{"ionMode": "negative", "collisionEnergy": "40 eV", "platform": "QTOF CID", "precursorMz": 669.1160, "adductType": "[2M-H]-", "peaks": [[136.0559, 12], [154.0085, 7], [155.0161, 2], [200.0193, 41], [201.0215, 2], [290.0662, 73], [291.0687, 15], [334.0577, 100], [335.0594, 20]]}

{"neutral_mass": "335.0628", "formula": "C16H14FNO4S", "smiles": "Cc1ccc(S(=O)(=O)N2CCc3ccc(F)cc32)cc1C(=O)O"}
